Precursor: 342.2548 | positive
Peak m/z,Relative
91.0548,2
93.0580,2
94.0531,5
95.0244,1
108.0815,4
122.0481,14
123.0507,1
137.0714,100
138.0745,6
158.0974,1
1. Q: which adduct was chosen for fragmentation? [M+H]+
2. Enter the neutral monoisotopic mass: 341.2467
3. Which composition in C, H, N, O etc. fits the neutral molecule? C21H31N3O
4. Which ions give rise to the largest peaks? 137.0714 C7H9N2O+, 108.0815 C7H10N+
5. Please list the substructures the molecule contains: amide; benzene ring; pyrazole
6. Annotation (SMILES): Cc1cccc(C(C)C)c1NC(=O)c1cc(C(C)C)n(C(C)(C)C)n1
7. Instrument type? Bruker timsTOF Pro 2
8. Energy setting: 60 eV
9. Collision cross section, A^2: 190.7
